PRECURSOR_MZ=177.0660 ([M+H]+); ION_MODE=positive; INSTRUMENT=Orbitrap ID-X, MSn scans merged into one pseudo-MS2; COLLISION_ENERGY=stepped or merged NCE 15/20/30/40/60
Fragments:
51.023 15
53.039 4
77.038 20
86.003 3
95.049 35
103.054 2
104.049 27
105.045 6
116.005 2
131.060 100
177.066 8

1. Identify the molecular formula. C9H8N2O2
2. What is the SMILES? O=C(O)Cc1[nH]nc2ccccc12
3. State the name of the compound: 2-(1H-indazol-3-yl)acetic acid
